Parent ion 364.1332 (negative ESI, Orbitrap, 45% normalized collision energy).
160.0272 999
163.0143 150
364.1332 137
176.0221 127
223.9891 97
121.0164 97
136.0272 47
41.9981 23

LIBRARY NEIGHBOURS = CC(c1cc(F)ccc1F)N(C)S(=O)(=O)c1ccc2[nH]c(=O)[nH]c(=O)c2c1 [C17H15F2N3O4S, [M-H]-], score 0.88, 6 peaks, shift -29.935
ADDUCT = [M-H]-
FORMULA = C17H23N3O4S
SMILES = CC(C1CCCCC1)N(C)S(=O)(=O)c1ccc2[nH]c(=O)[nH]c(=O)c2c1
